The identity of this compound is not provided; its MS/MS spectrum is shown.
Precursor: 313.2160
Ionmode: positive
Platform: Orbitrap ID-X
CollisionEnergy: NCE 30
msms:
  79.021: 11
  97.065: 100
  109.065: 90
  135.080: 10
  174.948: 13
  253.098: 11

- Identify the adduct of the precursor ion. [M+H]+
- Which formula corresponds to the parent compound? C21H28O2
- What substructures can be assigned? ketone; steroid-type tetracycle
- Report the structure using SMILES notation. CC(=O)C1=CCC2C3CCC4=CC(=O)CCC4(C)C3CCC12C
- Identity: 16-Dehydroprogesterone
